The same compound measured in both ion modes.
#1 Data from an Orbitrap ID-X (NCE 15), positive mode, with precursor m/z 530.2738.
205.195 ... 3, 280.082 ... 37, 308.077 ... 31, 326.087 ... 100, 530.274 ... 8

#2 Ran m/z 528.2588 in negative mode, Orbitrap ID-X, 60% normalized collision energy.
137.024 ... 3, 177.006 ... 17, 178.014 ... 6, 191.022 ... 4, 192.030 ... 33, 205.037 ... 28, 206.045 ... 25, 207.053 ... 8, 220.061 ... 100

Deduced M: 529.2665 from 530.2738 as [M+H]+, 529.2661 from 528.2588 as [M-H]-.
1. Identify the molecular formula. C29H39NO8
2. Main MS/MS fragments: from the [M+H]+ precursor, 326.087 C14H16NO8+, 308.077 C14H14NO7+, 280.082 C13H14NO6+
3. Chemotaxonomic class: Carboxylic acids and derivatives / Amino acids, peptides, and analogues
4. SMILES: COc1cc2c(c(O)c1OCC=C(C)CCC=C(C)CCC=C(C)C)CN(C(CCC(=O)O)C(=O)O)C2=O
